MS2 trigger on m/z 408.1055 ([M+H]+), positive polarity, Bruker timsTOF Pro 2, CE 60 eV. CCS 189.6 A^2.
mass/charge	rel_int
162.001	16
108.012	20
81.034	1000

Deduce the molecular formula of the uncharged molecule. C18H21N3O4S2
Predicted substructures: sulfonamide; thioether; benzene ring; furan; pyrimidine
What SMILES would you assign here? CN(C)S(=O)(=O)CCCSc1nc2ccccc2c(=O)n1Cc1ccco1
